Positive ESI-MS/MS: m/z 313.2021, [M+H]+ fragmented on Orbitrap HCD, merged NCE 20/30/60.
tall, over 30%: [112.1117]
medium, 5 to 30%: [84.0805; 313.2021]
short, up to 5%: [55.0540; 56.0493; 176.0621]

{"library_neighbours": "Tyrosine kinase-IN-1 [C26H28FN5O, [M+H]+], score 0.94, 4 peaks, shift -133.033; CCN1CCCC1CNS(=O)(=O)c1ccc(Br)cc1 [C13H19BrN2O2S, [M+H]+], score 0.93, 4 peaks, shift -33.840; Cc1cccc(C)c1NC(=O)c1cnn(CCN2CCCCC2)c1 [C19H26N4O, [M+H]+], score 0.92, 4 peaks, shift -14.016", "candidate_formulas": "C18H24N4O (-0.6 ppm), C10H28N6O3S (+1.5 ppm), C10H26ClFN8 (-1.5 ppm); 11 CHNOPSFCl formulas within 5 ppm", "formula": "C18H24N4O", "fragments": "112.1117 C7H14N+, 84.0805 C5H10N+, 56.0493 C3H6N+", "smiles": "CCN1CCCC1CNCc1cccc(Oc2ncccn2)c1"}
